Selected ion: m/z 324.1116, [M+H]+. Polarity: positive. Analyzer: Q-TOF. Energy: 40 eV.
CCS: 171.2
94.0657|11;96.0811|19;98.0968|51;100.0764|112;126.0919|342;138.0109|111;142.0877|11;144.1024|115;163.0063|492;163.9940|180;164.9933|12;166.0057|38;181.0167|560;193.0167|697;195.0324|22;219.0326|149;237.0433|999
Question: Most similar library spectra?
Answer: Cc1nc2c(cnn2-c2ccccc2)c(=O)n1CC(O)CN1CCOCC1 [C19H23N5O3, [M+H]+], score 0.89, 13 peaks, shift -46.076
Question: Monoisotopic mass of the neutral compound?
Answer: 323.1037
Question: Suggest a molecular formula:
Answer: C15H18ClN3O3
Question: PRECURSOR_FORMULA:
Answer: C15H19ClN3O3+
Question: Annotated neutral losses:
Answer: C4H9NO (morpholine) to 237.0433
Question: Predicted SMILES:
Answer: O=c1c2cc(Cl)ccc2ncn1CC(O)CN1CCOCC1
